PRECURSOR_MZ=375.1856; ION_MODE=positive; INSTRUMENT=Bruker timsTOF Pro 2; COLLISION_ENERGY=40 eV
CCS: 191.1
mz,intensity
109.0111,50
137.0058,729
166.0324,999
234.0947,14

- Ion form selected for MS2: [M+H]+
- What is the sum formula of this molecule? C19H26N4O2S
- What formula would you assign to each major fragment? 166.0324 C8H8NOS+; 137.0058 C7H5OS+; 109.0111 C6H5S+
- Structure, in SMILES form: CC(C)c1nc(C2CCCCCN2C(=O)c2cc3c(s2)CCNC3)no1
